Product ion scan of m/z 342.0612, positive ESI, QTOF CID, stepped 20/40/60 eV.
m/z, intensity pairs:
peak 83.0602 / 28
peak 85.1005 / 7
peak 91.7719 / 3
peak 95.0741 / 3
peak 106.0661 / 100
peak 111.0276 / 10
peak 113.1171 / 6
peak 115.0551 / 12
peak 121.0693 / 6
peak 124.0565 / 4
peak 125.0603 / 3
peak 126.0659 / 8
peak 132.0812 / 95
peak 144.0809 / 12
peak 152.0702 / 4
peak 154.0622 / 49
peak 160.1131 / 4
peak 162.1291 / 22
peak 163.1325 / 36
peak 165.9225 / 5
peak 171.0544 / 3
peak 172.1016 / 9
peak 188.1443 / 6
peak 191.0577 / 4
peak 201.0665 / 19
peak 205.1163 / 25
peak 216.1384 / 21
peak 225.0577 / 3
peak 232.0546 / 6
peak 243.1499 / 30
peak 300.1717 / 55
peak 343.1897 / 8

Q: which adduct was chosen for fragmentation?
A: [M+H]+
Q: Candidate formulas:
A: C15H13F2NO4S (+1.7 ppm), C10H20Cl2F2NO3P (+3.9 ppm), C9H16ClN5O5S (-6.3 ppm), C7H12ClF4N5O4 (+7.4 ppm); 99 CHNOPSFCl formulas within 10 ppm
Q: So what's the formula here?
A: C15H13F2NO4S
Q: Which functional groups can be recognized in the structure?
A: carboxylic acid; sulfonamide; benzene ring; aryl fluoride
Q: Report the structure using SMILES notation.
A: Cc1ccc(S(=O)(=O)NC(C(=O)O)c2ccccc2F)cc1F
Q: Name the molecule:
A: 2-(3-fluoro-4-methylbenzenesulfonamido)-2-(2-fluorophenyl)acetic acid
